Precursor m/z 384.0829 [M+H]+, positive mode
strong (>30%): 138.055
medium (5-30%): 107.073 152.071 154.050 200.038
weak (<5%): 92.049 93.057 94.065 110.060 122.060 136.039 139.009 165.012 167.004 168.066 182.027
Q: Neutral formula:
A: C16H15F2N3O4S
Q: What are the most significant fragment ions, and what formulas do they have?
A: 200.038 C8H10NO3S+, 167.004 C7H5NO2S+, 152.071 C8H10NO2+, 138.055 C7H8NO2+, 107.073 C7H9N+
Q: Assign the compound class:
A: Organoheterocyclic compounds > Benzimidazoles > Sulfinylbenzimidazoles
Q: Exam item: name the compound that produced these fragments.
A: pantoprazole
Q: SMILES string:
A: COc1ccnc(C[S+]([O-])c2nc3ccc(OC(F)F)cc3[nH]2)c1OC
Q: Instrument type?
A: Orbitrap ID-X
Q: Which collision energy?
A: NCE 60
